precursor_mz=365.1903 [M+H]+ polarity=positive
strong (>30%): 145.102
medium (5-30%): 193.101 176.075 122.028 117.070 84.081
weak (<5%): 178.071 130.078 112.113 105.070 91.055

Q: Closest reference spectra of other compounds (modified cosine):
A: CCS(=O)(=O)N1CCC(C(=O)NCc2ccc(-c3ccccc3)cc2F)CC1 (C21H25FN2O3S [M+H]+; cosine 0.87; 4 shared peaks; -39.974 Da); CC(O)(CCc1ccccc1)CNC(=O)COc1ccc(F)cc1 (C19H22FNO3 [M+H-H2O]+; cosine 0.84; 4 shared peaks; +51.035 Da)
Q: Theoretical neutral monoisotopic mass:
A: 364.1821
Q: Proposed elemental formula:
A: C19H28N2O3S
Q: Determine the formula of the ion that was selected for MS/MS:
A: C19H29N2O3S+
Q: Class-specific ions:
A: 84.081 = tetrahydropyridinium (piperidine type)
Q: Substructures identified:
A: amide, sulfonamide, benzene ring, piperidine
Q: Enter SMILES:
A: CCS(=O)(=O)N1CCC(NC(=O)Cc2ccc3c(c2)CCCC3)CC1
Q: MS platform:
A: Bruker timsTOF Pro 2
Q: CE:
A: 40 eV
Q: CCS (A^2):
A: 190.5
